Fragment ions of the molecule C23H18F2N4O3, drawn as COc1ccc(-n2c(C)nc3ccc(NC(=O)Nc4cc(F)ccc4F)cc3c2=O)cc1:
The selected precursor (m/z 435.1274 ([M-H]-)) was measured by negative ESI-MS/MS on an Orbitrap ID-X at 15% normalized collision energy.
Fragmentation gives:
x 128.031, ab 100
x 280.108, ab 35, ann C16H14N3O2-
x 306.087, ab 26, ann C17H12N3O3-
